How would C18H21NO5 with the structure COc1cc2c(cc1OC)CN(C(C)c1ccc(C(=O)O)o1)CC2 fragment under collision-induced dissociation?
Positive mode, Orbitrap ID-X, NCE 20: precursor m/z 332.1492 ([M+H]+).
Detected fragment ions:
> 30 %: 194.1177 [C11H16NO2+]; 139.0388 [C7H7O3+] | 5–30 %: 95.0489 [C6H7O+]; 192.1020 [C11H14NO2+] | ≤ 5 %: 165.0911 [C10H13O2+]; 332.1498 [C18H22NO5+]
